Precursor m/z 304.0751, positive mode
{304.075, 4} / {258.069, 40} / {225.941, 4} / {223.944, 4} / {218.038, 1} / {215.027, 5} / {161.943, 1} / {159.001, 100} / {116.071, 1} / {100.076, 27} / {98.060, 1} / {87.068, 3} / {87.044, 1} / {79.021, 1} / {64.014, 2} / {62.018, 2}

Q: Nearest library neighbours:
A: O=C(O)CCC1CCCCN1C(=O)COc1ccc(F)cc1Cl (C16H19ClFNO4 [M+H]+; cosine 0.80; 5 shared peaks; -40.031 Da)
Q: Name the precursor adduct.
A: [M+H]+
Q: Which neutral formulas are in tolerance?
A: C8H12F3N3O6 (0.0 ppm), C13H15ClFNO4 (+1.5 ppm), C11H17ClF3NOS (+2.2 ppm), C14H11ClFN5 (-2.9 ppm), C9H8F3N7O2 (-4.4 ppm); 27 CHNOPSFCl formulas within 5 ppm
Q: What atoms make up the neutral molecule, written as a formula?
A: C13H15ClFNO4
Q: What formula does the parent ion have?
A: C13H16ClFNO4+
Q: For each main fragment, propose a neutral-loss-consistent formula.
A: 258.069 C12H14ClFNO2+, 215.027 C10H9ClFO2+, 159.001 C7H5ClFO+, 100.076 C5H10NO+
Q: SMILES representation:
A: CN(CCCC(=O)O)C(=O)COc1ccc(F)cc1Cl
Q: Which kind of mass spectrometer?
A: Orbitrap ID-X
Q: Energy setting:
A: NCE 20%
